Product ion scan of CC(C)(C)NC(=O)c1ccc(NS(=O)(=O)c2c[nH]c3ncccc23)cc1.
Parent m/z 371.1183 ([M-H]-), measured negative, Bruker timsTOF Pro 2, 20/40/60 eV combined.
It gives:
> 30 %: 117.046, 371.119
5–30 %: 116.038, 132.033, 180.000, 189.103
≤ 5 %: 190.111, 307.156
CCS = 179.9
